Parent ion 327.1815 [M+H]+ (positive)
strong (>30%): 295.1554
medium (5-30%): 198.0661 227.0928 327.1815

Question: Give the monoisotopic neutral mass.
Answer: 326.1743
Question: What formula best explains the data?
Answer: C18H22N4O2
Question: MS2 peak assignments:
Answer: 295.1554 C17H19N4O+; 227.0928 C12H11N4O+; 198.0661 C11H8N3O+
Question: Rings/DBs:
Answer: 10
Question: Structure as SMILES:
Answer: COC1(C)CCN(C(=O)c2cccc(Nc3cnccn3)c2)CC1
Question: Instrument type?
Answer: Orbitrap ID-X
Question: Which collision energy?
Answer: 15% (normalized)
